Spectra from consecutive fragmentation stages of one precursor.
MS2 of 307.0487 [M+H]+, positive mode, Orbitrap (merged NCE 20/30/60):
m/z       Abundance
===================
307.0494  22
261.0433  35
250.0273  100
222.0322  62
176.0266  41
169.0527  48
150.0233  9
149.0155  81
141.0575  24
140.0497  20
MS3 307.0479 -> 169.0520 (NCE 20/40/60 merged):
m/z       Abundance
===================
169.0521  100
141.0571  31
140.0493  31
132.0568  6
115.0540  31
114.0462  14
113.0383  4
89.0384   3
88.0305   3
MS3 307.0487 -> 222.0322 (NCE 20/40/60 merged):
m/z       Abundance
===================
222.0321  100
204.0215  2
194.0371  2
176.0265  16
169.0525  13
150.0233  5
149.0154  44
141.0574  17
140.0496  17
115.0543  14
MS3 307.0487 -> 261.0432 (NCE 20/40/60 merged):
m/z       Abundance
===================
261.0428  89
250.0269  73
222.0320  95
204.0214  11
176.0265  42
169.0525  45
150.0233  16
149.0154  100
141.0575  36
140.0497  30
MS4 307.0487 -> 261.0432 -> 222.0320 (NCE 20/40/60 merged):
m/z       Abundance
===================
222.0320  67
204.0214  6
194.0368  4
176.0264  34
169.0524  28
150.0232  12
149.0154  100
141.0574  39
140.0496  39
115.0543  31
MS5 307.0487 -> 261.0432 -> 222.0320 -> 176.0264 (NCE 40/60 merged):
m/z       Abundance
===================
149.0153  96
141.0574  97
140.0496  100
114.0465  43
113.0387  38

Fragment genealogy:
C14H12ClN2O4+ -(CH2O2)-> C13H10ClN2O2+ -(C2HN)-> C11H9ClNO2+ -(CH2O2)-> C10H7ClN+
formula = C14H11ClN2O4
smiles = O=C(O)CNC(=O)c1ncc(-c2cccc(Cl)c2)cc1O
name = Vadadustat
